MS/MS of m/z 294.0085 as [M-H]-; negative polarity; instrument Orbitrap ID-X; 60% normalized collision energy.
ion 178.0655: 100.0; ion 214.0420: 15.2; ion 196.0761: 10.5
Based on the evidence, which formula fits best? C14H11Cl2NO2
What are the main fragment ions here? 214.0420 C13H9ClN-, 196.0761 C13H10NO-, 178.0655 C13H8N-
